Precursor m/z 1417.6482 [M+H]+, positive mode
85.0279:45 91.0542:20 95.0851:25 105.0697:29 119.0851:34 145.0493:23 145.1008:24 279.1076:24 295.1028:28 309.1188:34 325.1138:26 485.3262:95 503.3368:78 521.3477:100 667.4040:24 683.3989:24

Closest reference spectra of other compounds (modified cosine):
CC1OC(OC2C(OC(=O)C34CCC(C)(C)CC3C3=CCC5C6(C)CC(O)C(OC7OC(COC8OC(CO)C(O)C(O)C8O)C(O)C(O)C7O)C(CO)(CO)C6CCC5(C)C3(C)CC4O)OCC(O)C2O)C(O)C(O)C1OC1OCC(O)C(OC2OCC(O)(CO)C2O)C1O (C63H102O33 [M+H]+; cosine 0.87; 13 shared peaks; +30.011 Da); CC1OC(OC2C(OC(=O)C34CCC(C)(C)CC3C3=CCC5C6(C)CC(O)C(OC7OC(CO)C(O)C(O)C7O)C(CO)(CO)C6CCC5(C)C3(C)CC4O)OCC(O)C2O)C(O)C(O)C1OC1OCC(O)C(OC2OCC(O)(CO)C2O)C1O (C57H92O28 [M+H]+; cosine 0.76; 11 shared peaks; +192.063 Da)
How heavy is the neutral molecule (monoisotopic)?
1416.6409
What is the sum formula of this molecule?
C64H104O34
Give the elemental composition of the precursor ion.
C64H105O34+
Rings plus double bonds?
13
Compound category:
Lipids and lipid-like molecules > Prenol lipids
Natural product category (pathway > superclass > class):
Terpenoids; Triterpenoids
Best-matching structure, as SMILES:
CC1OC(OC2C(OC(=O)C34CCC(C)(C)CC3C3=CCC5C6(C)CC(O)C(OC7OC(COC8OC(COC9OC(CO)C(O)C(O)C9O)C(O)C(O)C8O)C(O)C(O)C7O)C(CO)(CO)C6CCC5(C)C3(C)CC4O)OCC(O)C2O)C(O)C(O)C1OC1OCC(O)C(O)C1O
Common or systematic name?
Deapi-platycoside E
Which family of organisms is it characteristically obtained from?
Campanulaceae
Which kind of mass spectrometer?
Orbitrap ID-X
Collision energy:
merged NCE 15/20/60
